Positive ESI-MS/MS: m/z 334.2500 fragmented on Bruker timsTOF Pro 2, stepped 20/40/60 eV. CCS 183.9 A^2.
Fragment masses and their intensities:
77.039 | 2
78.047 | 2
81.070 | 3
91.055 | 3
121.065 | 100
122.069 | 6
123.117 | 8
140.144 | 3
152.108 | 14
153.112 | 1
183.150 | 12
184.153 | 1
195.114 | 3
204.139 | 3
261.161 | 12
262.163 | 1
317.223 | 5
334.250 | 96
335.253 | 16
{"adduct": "[M+H]+", "formula": "C19H31N3O2", "groups": "methoxy, secondary amine, urea, benzene ring, piperidine", "smiles": "COc1ccc(CN(C)C(=O)NC2CC(C)(C)NC(C)(C)C2)cc1"}
